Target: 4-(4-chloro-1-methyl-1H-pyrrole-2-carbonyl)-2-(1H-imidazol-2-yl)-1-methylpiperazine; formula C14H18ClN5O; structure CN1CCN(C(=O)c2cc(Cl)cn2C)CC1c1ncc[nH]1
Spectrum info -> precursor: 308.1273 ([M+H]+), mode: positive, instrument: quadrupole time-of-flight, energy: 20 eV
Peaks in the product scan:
M (5-30%) at m/z 69.0448 [C3H5N2+], 97.0761 [C5H9N2+], 142.0060 [C6H5ClNO+].
S (above 30% of base peak) at m/z 240.0904 [C11H15ClN3O+], 308.1278 [C14H19ClN5O+].
Ion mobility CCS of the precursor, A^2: 169.1
